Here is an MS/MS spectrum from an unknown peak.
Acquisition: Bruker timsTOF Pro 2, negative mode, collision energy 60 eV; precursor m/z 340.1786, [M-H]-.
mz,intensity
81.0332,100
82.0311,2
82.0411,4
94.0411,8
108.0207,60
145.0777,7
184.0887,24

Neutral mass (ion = [M-H]-): 340.1786 + 1.0073 = 341.1859 Da.
33 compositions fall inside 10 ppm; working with C18H23N5O2 (+2.1 ppm; RDBE 10).
Explained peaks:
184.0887 C11H10N3-, loss of C7H12N2O2
108.0207 C4H2N3O-, loss of C14H20N2O
94.0411 C4H4N3-, loss of C14H18N2O2
82.0411 C3H4N3-, loss of C15H18N2O2
81.0332 C5H5O-, loss of C13H17N5O
The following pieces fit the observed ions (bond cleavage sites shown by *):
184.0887 *N=c1cc[nH]n1Cc1cccc(C)c1
108.0207 *C(=O)N=c1cc[nH]n1*
94.0411 *Cn1[nH]ccc1=N*
82.0411 *N=c1cc[nH]n1*
Assigned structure Cc1cccc(Cn2[nH]ccc2=NC(=O)CN2CCC(C(N)=O)C2)c1; molecular formula C18H23N5O2.
Can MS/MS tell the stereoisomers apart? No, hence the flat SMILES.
